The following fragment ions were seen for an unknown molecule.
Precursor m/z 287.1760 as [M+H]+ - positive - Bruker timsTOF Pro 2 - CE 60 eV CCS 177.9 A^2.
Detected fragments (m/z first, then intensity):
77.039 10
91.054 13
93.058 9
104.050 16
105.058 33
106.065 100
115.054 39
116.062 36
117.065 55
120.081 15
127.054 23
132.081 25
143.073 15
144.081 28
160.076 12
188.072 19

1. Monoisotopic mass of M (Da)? 286.1681
2. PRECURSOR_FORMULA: C17H23N2O2+
3. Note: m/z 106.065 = C7H8N+
4. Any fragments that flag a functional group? 91.054 = benzyl/tropylium
5. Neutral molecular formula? C17H22N2O2
6. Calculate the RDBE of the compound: 8
7. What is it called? N-cyclohexyl-2-oxo-2,3,4,5-tetrahydro-1H-1-benzazepine-7-carboxamide
8. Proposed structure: O=C1CCCc2cc(C(=O)NC3CCCCC3)ccc2N1
